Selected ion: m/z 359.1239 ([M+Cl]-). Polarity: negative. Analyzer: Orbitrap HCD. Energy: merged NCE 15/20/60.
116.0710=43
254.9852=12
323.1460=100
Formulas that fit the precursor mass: C13H20N6O4 (-0.3 ppm), C11H22F2N6OS (+0.3 ppm), C13H26ClFN4S (-1.8 ppm), C12H24N2O8 (+3.8 ppm), C14H16N10 (-4.4 ppm); 15 CHNOPSFCl formulas within 5 ppm. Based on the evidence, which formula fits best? C13H20N6O4. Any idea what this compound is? Valacyclovir. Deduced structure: CC(C)C(N)C(=O)OCCOCn1cnc2c(=O)nc(N)[nH]c21.
